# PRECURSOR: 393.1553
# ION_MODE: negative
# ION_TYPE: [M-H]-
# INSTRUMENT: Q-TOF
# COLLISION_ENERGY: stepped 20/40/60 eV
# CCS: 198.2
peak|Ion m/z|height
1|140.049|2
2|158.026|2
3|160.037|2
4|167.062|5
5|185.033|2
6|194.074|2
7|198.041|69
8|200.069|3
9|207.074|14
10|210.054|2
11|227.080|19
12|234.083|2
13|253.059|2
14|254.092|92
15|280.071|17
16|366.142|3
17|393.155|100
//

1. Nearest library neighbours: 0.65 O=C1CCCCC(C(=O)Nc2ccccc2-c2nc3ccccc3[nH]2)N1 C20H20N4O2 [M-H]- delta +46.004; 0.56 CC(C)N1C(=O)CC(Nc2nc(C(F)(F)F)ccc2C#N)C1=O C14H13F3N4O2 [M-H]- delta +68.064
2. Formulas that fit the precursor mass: C12H28ClFN4O7 (-1.2 ppm), C11H28F2N6O3S2 (-1.7 ppm), C19H21F3N4O2 (+2.3 ppm), C15H28Cl2N6O2 (-6.4 ppm); 124 CHNOPSFCl formulas within 10 ppm
3. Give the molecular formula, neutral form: C19H21F3N4O2
4. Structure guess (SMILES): CCc1c(NC(=O)NCC23CC(CO2)C3)cnn1-c1cccc(C(F)(F)F)c1
